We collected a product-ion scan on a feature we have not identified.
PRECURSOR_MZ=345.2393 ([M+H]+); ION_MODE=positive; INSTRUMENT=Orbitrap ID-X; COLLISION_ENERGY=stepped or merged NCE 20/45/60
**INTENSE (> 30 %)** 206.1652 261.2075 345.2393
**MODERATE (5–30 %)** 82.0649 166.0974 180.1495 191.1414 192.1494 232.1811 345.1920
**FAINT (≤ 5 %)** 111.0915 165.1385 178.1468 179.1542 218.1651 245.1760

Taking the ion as [M+H]+, the neutral mass is 345.2393 - 1.0073 = 344.2320 Da.
Note: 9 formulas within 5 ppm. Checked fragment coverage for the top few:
C18H28N6O -1.3 ppm, 99%
C10H30ClFN10 -2.1 ppm, 41%
C15H29FN6O2 -4.6 ppm, 61%
With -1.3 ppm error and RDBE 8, C18H28N6O fits the fragments better than the alternatives.
Formulas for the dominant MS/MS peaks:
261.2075 C15H25N4+, loss of C3H4N2O
232.1811 C14H22N3+, loss of C4H7N3O
206.1652 C12H20N3+, loss of C6H9N3O
192.1494 C11H18N3+, loss of C7H11N3O
191.1414 C11H17N3+, loss of C7H12N3O
180.1495 C10H18N3+, loss of C8H11N3O
82.0649 C5H8N+, loss of C13H21N5O
Fragment-to-structure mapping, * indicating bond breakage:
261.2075 *CN1CCN(c2cc(CC)nc(C(C)(C)C)n2)CC1
232.1811 *CCN(CC*)c1cc(CC)nc(C(C)(C)C)n1
180.1495 *N(*)c1cc(CC)nc(C(C)(C)C)n1
Confirmed: CCc1cc(N2CCN(Cc3nnc(C)o3)CC2)nc(C(C)(C)C)n1 (C18H28N6O).
